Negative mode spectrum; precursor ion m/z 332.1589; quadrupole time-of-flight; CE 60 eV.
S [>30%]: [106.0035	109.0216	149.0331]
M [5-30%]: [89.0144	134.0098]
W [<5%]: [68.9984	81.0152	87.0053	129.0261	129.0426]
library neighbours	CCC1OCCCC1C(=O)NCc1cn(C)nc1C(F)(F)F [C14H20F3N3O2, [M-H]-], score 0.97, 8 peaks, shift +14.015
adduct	[M-H]-
neutral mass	333.1664
formula	C15H22F3N3O2
fragments	149.0331 C5H4F3N2-; 134.0098 C4HF3N2-; 129.0261 C5H3F2N2-; 89.0144 C5HN2-
smiles	CC(C)C1OCCCC1C(=O)NCc1cn(C)nc1C(F)(F)F
name	N-{[1-methyl-3-(trifluoromethyl)-1H-pyrazol-4-yl]methyl}-2-(propan-2-yl)oxane-3-carboxamide
